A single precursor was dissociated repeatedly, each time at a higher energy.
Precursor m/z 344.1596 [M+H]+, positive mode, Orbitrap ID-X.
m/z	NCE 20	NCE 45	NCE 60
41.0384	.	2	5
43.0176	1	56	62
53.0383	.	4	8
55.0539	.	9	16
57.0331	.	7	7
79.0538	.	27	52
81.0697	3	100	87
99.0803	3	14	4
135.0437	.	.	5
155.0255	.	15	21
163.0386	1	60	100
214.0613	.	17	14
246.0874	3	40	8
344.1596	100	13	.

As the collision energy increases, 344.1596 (C18H22N3O4+) gives way to 163.0386 (C9H7O3+) as the dominant ion.
Question: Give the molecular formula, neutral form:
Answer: C18H21N3O4
Question: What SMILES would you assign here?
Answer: COC(=O)c1ccc(C(=O)Nc2cnn(CC3CCCCO3)c2)cc1
